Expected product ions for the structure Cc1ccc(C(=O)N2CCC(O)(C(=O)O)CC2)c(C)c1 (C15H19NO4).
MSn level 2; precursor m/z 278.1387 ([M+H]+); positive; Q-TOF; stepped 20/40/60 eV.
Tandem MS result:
intense:
105.071 [C8H9+]; 133.066 [C9H9O+]
moderate:
77.040 [C6H5+]; 79.055 [C6H7+]; 103.055 [C8H7+]; 278.139 [C15H20NO4+]
Collision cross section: 163.7
